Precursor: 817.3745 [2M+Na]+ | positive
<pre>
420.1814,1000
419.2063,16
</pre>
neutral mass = 397.1914
formula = C21H24FN5O2
instrument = Bruker timsTOF Pro 2
collision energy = 20 eV
ccs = 269.4
